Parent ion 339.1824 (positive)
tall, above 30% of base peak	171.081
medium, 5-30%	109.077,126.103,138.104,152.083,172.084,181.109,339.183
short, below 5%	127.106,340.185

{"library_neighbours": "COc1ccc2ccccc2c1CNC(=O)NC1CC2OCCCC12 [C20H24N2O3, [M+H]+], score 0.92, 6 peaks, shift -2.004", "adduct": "[M+H]+", "formula": "C19H22N4O2", "smiles": "n1ccc(CCNC(=O)NCc2ccc3cc(OC)ccc3c2)n1C", "instrument": "Bruker timsTOF Pro 2", "collision_energy": "20 eV", "ccs": "172.3"}
